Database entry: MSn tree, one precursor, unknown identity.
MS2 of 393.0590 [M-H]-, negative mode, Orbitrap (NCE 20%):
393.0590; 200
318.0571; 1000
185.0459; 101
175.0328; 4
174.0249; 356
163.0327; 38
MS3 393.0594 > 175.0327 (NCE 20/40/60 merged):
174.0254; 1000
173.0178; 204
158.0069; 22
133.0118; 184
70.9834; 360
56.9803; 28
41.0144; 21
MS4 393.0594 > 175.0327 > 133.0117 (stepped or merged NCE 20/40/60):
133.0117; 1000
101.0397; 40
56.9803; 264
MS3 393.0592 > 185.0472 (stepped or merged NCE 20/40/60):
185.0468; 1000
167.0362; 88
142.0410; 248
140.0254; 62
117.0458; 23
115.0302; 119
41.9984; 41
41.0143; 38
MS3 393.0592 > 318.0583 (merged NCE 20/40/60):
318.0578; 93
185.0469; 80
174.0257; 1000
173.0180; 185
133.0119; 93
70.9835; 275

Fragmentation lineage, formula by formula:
C18H13N6OS2- -(C9H6N4OS)-> C9H7N2S- -(CH2N2)-> C8H5S-
1. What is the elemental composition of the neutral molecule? C18H14N6OS2
2. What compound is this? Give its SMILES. CSc1nnnn1-c1ccc(C(=O)Nc2nc(-c3ccccc3)cs2)cc1
